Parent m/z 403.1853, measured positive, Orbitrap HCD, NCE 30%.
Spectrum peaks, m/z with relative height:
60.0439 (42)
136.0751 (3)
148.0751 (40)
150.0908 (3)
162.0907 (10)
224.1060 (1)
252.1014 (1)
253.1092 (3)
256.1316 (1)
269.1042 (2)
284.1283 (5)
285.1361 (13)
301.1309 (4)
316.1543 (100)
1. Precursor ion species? [M+H]+
2. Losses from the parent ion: C3H5NO2 (a serine residue) to 316.1543
3. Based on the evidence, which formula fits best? C21H26N2O6
4. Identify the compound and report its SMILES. C(N)(CO)C(=O)Nc1cc(C=Cc2cc(OC)c(OC)c(OC)c2)ccc1OC
5. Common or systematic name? Ombrabulin
